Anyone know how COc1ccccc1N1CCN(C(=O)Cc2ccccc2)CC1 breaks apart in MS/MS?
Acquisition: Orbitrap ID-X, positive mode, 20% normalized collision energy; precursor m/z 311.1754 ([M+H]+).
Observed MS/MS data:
30-100%	193.134 [C11H17N2O+] 311.176 [C19H23N2O2+] 188.107 [C12H14NO+] 268.134 [C17H18NO2+]
5-30%	150.091 [C9H12NO+] 91.054 [C7H7+]
0-5%	162.092 [C10H12NO+] 191.118 [C11H15N2O+]
